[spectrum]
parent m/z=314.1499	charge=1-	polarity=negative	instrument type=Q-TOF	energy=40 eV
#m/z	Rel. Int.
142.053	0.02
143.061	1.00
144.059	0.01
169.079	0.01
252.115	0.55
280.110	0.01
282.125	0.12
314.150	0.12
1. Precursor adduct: [M-H]-
2. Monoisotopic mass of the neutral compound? 315.1583
3. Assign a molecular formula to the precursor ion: C17H20N3O3-
4. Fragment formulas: 282.125 C16H16N3O2-; 252.115 C15H14N3O-; 143.061 C9H7N2-
5. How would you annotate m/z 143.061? C9H7N2-
6. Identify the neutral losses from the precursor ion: CH4O (methanol) to 282.125
7. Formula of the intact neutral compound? C17H21N3O3
8. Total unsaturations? 9
9. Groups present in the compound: amide; methoxy; benzene ring; imidazole
10. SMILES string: C(NC(=O)c1c[nH]c(-c2ccccc2)n1)C1(OC)CCOCC1
11. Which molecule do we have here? N-[(4-methoxyoxan-4-yl)methyl]-2-phenyl-1H-imidazole-4-carboxamide
